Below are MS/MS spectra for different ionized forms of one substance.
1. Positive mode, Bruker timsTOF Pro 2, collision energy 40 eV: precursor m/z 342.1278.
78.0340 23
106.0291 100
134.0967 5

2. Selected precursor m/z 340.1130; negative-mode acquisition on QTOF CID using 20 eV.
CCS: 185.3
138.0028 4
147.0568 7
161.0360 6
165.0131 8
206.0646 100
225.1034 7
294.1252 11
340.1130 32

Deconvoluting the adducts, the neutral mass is 341.1205 from 342.1278 as [M+H]+; 341.1203 from 340.1130 as [M-H]-.
{"formula": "C18H19N3O2S", "fragments": "from the [M+H]+ precursor, 134.0967 C9H12N+; 106.0291 C6H4NO+; 78.0340 C5H4N+", "smiles": "Cc1ccc(NC(=O)C2CSCN2C(=O)c2cccnc2)cc1C"}
